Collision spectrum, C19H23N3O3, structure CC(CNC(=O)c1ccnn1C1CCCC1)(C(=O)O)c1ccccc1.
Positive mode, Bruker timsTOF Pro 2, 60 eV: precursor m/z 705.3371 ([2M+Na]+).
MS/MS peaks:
Product m/z | rel_int (%)
228.1128 | 100
135.1029 | 96
134.0955 | 75
Collision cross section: 253.9
